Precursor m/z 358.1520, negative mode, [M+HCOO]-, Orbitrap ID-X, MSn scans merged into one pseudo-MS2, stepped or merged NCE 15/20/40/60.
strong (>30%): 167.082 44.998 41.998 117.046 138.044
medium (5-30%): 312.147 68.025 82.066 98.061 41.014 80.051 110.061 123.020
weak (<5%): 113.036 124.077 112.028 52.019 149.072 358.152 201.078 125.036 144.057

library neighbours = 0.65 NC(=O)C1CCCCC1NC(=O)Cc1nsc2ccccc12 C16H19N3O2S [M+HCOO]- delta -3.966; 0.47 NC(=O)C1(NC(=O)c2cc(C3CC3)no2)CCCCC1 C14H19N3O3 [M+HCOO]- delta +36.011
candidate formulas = C16H19N5O2 (-0.2 ppm), C12H24FNO7 (+0.4 ppm), C8H21ClFN9O (-1.2 ppm), C10H25Cl2N7 (-3.4 ppm), C13H25F2NO3S (+4.7 ppm); 13 CHNOPSFCl formulas within 5 ppm
formula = C16H19N5O2
diagnostic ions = 41.998 = cyanate
smiles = CNC(=O)C1CCCCN1C(=O)c1ccc(-n2cnnc2)cc1
